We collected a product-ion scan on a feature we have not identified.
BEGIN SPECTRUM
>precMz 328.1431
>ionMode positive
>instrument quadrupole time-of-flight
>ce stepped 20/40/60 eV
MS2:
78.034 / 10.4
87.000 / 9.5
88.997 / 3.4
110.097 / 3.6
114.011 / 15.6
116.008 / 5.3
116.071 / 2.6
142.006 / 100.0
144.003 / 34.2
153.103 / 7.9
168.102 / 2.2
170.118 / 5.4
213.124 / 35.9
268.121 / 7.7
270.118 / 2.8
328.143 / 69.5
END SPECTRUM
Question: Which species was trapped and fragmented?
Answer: [M+H]+
Question: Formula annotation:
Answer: C15H22ClN3O3
Question: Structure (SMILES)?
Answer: C(NC(=O)c1cc(Cl)cn1C)C1CCCN(CC(=O)OC)C1
